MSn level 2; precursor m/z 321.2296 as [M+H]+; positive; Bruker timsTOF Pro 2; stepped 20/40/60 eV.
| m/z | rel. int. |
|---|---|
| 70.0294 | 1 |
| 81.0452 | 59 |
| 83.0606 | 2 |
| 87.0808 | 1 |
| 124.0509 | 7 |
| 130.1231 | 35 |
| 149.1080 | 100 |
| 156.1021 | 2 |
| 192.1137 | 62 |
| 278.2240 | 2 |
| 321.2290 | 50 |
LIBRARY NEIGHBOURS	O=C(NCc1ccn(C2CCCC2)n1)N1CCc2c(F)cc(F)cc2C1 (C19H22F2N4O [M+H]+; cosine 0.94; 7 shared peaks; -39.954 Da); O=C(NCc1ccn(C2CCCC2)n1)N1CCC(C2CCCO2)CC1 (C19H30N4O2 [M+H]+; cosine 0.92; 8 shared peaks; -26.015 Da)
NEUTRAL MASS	320.2212
FORMULA	C17H28N4O2
GROUPS	urea; morpholine; pyrazole
NAME	N-[(1-cyclopentyl-1H-pyrazol-3-yl)methyl]-2-ethyl-2-methylmorpholine-4-carboxamide
SMILES	CCC1(C)CN(C(=O)NCc2ccn(C3CCCC3)n2)CCO1
